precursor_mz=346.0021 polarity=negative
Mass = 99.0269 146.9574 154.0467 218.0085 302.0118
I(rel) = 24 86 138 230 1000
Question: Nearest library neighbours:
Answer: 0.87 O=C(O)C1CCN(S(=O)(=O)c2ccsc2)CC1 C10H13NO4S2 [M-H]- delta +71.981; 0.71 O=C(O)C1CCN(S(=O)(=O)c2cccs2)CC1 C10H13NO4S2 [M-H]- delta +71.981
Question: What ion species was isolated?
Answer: [M-H]-
Question: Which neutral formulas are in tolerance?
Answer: C10H16Cl2FN3OS2 (-0.6 ppm), C13H11F2NO4S2 (-1.1 ppm), C7H10F5NO7S (-1.3 ppm), C9H12Cl2FN3O6 (+1.9 ppm); 54 CHNOPSFCl formulas within 5 ppm
Question: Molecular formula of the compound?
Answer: C13H11F2NO4S2
Question: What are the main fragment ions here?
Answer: 302.0118 C12H10F2NO2S2-; 154.0467 C8H6F2N-
Question: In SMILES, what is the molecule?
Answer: CC(NS(=O)(=O)c1ccsc1C(=O)O)c1ccc(F)c(F)c1
Question: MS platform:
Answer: Orbitrap ID-X
Question: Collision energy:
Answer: NCE 20%
